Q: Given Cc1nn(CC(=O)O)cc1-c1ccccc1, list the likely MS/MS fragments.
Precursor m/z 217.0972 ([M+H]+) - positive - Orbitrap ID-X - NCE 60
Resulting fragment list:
{"mz_values": [42.034, 77.038, 91.054, 95.049, 97.007, 103.054, 104.049, 105.044, 105.070, 115.054, 117.057, 117.070, 128.062, 130.065, 143.073, 144.081, 145.064, 155.060, 156.068, 171.092], "intensity_values": [3, 3, 10, 15, 5, 100, 6, 3, 5, 16, 2, 13, 29, 28, 3, 13, 6, 6, 4, 20], "label": ["", "C6H5+", "", "", "", "", "", "C6H5N2+", "", "", "", "", "", "", "", "", "", "C10H7N2+", "C10H8N2+", "C11H11N2+"]}
